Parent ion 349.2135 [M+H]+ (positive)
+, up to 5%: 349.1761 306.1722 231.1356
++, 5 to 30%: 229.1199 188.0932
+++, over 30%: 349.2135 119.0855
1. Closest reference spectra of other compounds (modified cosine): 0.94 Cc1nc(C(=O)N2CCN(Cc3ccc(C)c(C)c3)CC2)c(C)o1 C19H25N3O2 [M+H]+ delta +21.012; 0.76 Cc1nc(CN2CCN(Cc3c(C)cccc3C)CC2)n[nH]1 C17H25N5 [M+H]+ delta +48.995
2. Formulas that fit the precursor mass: C20H24N6 (-0.1 ppm), C17H33FN2S2 (-2.0 ppm), C17H25FN6O (-3.3 ppm), C9H27ClF2N10 (-4.2 ppm), C9H26F2N8O4 (+4.9 ppm); 15 CHNOPSFCl formulas within 5 ppm
3. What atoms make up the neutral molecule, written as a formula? C20H24N6
4. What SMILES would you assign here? Cc1ccc(C)c(CN2CCN(c3ccc(-n4cccn4)nn3)CC2)c1
5. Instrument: Orbitrap ID-X
6. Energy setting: 20% (normalized)
